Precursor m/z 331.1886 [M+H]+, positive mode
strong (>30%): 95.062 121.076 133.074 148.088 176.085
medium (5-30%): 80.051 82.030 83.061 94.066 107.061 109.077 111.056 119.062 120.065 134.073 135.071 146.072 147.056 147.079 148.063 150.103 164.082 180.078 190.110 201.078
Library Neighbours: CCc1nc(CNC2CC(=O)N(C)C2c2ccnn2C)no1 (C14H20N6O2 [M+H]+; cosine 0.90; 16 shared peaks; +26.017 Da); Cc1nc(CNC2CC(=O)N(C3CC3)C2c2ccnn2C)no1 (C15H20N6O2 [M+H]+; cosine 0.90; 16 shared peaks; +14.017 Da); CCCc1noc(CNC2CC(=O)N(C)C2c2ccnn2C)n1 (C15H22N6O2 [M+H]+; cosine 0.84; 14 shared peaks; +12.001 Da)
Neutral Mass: 330.1804
Candidate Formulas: C11H25F3N6S (-0.1 ppm), C16H22N6O2 (+2.7 ppm), C11H23ClN10 (+5.3 ppm), C15H29F3O2S (-8.2 ppm), C9H27FN8S2 (+8.8 ppm); 37 CHNOPSFCl formulas within 10 ppm
Formula: C16H22N6O2
Fragments: 148.088 C8H10N3+, 134.073 C7H8N3+, 121.076 C7H9N2+, 119.062 C7H7N2+, 95.062 C5H7N2+
Smiles: CCc1nc(CNC2CC(=O)N(C3CC3)C2c2ccnn2C)no1
Instrument: Bruker timsTOF Pro 2
Collision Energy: 40 eV
Ccs: 180.8
